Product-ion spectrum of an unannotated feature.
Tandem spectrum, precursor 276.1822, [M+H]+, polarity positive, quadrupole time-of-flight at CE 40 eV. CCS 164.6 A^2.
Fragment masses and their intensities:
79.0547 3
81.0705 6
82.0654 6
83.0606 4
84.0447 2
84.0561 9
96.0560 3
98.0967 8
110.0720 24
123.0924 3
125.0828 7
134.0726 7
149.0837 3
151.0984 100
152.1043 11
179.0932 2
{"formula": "C14H21N5O", "groups": "amide; tertiary amine", "smiles": "CC1=CCCN(C(=O)C2Cn3c(C)nnc3CN2C)C1"}
